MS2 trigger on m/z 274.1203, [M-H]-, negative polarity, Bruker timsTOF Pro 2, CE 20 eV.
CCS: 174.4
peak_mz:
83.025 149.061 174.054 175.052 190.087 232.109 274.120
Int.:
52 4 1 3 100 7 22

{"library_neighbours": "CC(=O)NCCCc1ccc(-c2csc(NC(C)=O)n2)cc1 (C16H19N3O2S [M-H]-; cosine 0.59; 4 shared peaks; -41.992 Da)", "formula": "C14H17N3O3", "rdbe": "8", "smiles": "Cc1nc(C(C)(C)NC(=O)c2ccc(C)c(O)c2)no1"}
